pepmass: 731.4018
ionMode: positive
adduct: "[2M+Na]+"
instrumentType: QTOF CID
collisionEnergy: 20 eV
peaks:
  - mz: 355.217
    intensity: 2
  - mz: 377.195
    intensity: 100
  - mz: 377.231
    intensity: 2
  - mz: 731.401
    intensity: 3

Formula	C20H26N4O2
Rdbe	10
